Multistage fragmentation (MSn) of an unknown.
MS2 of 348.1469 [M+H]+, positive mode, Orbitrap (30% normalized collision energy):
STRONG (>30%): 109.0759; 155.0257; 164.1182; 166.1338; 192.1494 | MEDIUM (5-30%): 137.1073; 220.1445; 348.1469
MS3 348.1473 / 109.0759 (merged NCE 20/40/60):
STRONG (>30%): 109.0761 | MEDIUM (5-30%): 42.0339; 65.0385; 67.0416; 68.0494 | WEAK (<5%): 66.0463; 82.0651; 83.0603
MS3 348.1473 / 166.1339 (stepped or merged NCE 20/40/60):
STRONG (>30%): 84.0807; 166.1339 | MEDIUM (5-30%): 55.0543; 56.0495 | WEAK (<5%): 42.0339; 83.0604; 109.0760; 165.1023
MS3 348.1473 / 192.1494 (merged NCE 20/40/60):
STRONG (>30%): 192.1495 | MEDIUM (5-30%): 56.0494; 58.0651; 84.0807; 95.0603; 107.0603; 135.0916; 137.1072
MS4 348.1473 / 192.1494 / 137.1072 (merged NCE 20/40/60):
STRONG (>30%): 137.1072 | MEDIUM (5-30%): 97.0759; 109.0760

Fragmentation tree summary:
C18H23ClN3O2+, minus C12H14ClNO2 gives C6H9N2+
C18H23ClN3O2+, minus C9H7ClO2 gives C9H16N3+
C18H23ClN3O2+, minus C7H5ClO2 gives C11H18N3+, minus C3H5N gives C8H13N2+
formula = C18H22ClN3O2
smiles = c1ccc(OC(C)C(=O)N2CCC(c3ccnn3C)CC2)c(Cl)c1
